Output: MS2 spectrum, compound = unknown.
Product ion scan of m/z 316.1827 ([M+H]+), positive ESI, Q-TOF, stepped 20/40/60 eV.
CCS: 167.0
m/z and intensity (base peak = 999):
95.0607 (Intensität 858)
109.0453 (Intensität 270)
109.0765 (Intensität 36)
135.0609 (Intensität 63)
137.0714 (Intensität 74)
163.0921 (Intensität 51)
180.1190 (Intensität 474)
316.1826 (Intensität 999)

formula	C18H22FN3O
smiles	C(Cc1cnn(C)c1)C(=O)N1CCCC1Cc1ccc(F)cc1
name	1-{2-[(4-fluorophenyl)methyl]pyrrolidin-1-yl}-3-(1-methyl-1H-pyrazol-4-yl)propan-1-one
